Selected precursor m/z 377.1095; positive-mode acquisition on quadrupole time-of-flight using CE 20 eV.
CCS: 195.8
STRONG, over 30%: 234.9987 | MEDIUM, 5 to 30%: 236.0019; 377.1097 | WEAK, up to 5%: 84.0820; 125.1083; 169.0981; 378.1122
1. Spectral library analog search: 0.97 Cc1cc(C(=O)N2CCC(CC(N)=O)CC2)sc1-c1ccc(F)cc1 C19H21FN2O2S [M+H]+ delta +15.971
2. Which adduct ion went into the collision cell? [M+H]+
3. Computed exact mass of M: 376.1012
4. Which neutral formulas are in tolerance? C19H18ClF5 (+1.3 ppm), C19H21ClN2O2S (+2.7 ppm), C12H22ClFN2O8 (-7.0 ppm), C12H12N10O5 (+8.0 ppm); 143 CHNOPSFCl formulas within 10 ppm
5. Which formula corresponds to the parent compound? C19H21ClN2O2S
6. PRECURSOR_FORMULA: C19H22ClN2O2S+
7. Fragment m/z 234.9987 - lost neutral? C7H14N2O
8. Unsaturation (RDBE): 10
9. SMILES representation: CC(=O)NC1CCN(C(=O)c2cc(C)c(-c3cccc(Cl)c3)s2)CC1
